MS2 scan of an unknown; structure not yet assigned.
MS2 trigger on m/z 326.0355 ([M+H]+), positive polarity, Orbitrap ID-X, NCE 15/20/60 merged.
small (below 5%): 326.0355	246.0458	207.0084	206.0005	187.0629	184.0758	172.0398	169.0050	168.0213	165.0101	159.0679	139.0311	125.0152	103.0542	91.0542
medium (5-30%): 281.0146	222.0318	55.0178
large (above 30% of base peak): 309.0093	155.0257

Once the [M+H]+ adduct is accounted for, M = 326.0355 - 1.0073 = 325.0282 Da.
47 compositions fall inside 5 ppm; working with C13H12ClN3O3S (-1.7 ppm; RDBE 9).
MS2 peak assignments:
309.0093 C13H10ClN2O3S+, loss of ammonia (H3N)
281.0146 C12H10ClN2O2S+, loss of formamide (or NH3 + CO) (CH3NO)
125.0152 C7H6Cl+, loss of C6H7N3O3S; chlorobenzyl
Structural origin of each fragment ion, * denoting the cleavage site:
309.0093 *C(=O)Cn1c(-c2cc(Cl)ccc2OC)cc(=O)[nH]c1=S
281.0146 *Cn1c(-c2cc(Cl)ccc2OC)cc(=O)[nH]c1=S
This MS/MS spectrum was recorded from COc1ccc(Cl)cc1-c1cc(=O)[nH]c(=S)n1CC(N)=O, which has the formula C13H12ClN3O3S.
Chemotaxonomic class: Pyrimidines and pyrimidine derivatives
